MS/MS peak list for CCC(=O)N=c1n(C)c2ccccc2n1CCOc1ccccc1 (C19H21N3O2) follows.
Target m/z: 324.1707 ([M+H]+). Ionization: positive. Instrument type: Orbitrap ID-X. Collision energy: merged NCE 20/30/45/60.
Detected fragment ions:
ABUNDANT: 147.079	268.145	324.171
LESS ABUNDANT: 146.071	148.087	174.103	175.111
LOW ABUNDANCE: 121.065
